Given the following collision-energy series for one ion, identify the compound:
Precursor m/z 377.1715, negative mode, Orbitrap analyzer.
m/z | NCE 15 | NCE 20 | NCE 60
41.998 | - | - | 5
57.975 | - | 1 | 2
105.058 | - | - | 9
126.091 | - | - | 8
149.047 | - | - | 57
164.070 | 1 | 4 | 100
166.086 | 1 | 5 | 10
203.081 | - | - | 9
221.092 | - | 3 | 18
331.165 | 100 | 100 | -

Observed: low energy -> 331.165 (C18H23N2O4-) base peak; high energy -> 164.070 (C9H10NO2-) base peak.
1. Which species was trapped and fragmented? [M+HCOO]-
2. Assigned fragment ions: 331.165 C18H23N2O4-; 221.092 C11H13N2O3-; 164.070 C9H10NO2-
3. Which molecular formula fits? C18H24N2O4
4. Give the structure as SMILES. O=C(CNC(=O)C1CCCCC1)Nc1ccc(C(=O)OC)cc1C
